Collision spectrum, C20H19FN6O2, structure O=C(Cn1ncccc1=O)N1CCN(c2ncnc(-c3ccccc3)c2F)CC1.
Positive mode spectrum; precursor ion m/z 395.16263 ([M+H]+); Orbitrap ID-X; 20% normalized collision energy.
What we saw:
w <5% at m/z 97.03945 [C4H5N2O+].
m 5-30% at m/z 109.03952 [C5H5N2O+].
s >30% at m/z 137.03438 [C6H5N2O2+]	259.13528 [C14H16FN4+]	395.16229 [C20H20FN6O2+].
